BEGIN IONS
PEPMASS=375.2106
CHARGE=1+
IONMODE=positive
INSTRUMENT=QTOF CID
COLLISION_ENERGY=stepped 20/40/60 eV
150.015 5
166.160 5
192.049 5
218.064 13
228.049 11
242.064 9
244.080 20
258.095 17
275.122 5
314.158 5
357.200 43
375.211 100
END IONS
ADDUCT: [M+H]+
FORMULA: C21H30N2O2S
RDBE: 8
GROUPS: alcohol, methoxy, tertiary amine, benzene ring, piperidine, thiazole
NAME: 3-({4-[4-(2-methoxyphenyl)-1,3-thiazol-2-yl]piperidin-1-yl}methyl)pentan-3-ol
SMILES: CCC(O)(CC)CN1CCC(c2nc(-c3ccccc3OC)cs2)CC1
